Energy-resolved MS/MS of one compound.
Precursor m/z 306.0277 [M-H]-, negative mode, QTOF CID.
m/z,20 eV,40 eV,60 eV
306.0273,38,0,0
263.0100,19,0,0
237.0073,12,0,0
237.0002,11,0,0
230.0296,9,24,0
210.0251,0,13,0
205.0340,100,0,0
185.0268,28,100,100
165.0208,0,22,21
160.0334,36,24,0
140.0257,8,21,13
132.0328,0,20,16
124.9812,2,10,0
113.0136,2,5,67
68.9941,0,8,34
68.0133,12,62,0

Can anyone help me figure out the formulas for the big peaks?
237.0073 C6H4F3N4OS-; 124.9812 C4HN2OS-; 68.9941 CF3-; 68.0133 C3H2NO-
Which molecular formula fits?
C9H8F3N5O2S
Structure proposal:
o1ccc(-c2nnc(NCC(=O)NCC(F)(F)F)s2)n1
Proper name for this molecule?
2-{[5-(1,2-oxazol-3-yl)-1,3,4-thiadiazol-2-yl]amino}-N-(2,2,2-trifluoroethyl)acetamide
